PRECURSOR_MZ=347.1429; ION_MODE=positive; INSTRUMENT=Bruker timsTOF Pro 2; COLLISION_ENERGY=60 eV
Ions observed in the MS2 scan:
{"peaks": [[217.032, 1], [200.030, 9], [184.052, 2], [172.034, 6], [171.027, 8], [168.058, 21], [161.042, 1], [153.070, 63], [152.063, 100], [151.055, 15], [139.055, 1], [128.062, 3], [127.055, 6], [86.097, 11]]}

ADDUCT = [M+H]+
NEUTRAL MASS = 346.1351
PRECURSOR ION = C18H23N2O3S+
FRAGMENTS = 200.030 C12H8OS+, 172.034 C11H8S+, 171.027 C11H7S+, 153.070 C12H9+, 152.063 C12H8+, 151.055 C12H7+, 86.097 C5H12N+
FORMULA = C18H22N2O3S
RDBE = 9
GROUPS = amide; sulfonamide; benzene ring
SMILES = CN(C)C(=O)C(C)(C)NS(=O)(=O)c1ccccc1-c1ccccc1
